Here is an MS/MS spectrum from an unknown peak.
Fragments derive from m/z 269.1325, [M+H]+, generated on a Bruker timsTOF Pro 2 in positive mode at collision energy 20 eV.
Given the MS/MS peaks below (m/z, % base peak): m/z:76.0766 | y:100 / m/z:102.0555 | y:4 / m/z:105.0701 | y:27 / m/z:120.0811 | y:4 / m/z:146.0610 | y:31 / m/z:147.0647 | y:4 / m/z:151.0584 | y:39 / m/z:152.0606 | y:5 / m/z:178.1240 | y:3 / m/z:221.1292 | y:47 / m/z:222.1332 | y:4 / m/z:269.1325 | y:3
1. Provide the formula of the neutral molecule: C13H20N2O2S
2. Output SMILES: CSCc1cccc(CNC(=O)N(C)CCO)c1
